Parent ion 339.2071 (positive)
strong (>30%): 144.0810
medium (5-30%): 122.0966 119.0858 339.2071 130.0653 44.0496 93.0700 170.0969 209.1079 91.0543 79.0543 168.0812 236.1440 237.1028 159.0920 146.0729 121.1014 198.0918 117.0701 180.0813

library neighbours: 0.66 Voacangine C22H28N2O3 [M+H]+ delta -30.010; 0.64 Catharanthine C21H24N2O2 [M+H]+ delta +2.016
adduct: [M+H]+
neutral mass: 338.1994
formula: C21H26N2O2
fragments: 209.1079 C14H13N2+, 170.0969 C12H12N+, 144.0810 C10H10N+, 130.0653 C9H8N+, 122.0966 C8H12N+, 119.0858 C9H11+, 93.0700 C7H9+, 44.0496 C2H6N+
diagnostic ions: 130.0653 = indolylmethyl (quinolinium)
class: Alkaloids and derivatives / Ibogan-type alkaloids
np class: Alkaloids > Tryptophan alkaloids
groups: ester, methoxy, tertiary amine, benzene ring, indole, piperidine
smiles: CCC1CC2CN3CCc4c([nH]c5ccccc45)C(C(=O)OC)(C2)C13
name: Coronaridine
reported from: Tabernaemontana divaricata, Tabernaemontana catharinensis, Tabernaemontana cymosa, Tabernaemontana crispa and 51 more
instrument: Orbitrap ID-X
collision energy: NCE 60
